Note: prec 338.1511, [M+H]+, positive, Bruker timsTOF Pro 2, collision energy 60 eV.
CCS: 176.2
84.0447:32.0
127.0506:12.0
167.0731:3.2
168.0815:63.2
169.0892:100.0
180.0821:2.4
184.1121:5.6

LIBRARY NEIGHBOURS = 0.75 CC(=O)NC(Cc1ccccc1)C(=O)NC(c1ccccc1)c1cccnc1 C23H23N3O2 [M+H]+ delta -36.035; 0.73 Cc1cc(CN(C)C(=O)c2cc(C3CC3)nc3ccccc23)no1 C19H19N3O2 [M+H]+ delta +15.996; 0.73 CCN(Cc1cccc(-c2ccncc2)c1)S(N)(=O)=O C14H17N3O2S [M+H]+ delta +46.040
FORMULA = C19H19N3O3
FRAGMENTS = 169.0892 C12H11N+; 168.0815 C12H10N+; 84.0447 C4H6NO+
SMILES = CN(C(=O)CN1CCC(=O)NC1=O)c1ccccc1-c1ccccc1
NAME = N-{[1,1'-biphenyl]-2-yl}-2-(2,4-dioxo-1,3-diazinan-1-yl)-N-methylacetamide
